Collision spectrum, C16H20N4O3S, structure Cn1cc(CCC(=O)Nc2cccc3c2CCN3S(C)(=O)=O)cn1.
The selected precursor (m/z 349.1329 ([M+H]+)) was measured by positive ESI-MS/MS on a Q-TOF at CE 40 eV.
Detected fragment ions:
	95.061  35
	109.077  14
	110.085  28
	117.058  18
	133.077  74
	134.084  55
	137.072  41
	269.141  100
CCS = 167.9
